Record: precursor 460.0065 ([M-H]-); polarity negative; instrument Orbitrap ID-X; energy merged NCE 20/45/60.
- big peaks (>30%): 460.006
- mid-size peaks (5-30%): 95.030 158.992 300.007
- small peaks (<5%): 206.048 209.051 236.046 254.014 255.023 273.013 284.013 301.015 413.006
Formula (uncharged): C19H12FN3O6S2. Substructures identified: nitrile; nitro; benzene ring; aryl fluoride. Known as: AMZ30. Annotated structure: N#CC(=Cc1cccn1S(=O)(=O)c1cccc([N+](=O)[O-])c1)S(=O)(=O)c1ccc(F)cc1.
